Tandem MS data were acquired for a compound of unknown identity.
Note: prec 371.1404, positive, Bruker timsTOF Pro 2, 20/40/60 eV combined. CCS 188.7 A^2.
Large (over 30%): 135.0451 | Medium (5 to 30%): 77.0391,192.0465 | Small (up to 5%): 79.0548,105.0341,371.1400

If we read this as [M+H]+, the neutral should be 371.1404 - 1.0073 = 370.1331 Da.
Of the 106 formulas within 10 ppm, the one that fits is C20H19FN2O4 (+0.6 ppm, RDBE 12).
Interpreting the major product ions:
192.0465 C10H7FNO2+, loss of C10H13NO2
105.0341 C7H5O+, loss of C13H15FN2O3; benzoyl
77.0391 C6H5+, loss of C14H15FN2O4; phenyl
Q: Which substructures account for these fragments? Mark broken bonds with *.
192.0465 *C(=O)c1cc2c(cc1F)NC(=O)CC2
The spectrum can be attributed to N-[(1,3-dioxaindan-5-yl)methyl]-N-ethyl-7-fluoro-2-oxo-1,2,3,4-tetrahydroquinoline-6-carboxamide, C20H19FN2O4, CCN(Cc1ccc2c(c1)OCO2)C(=O)c1cc2c(cc1F)NC(=O)CC2.
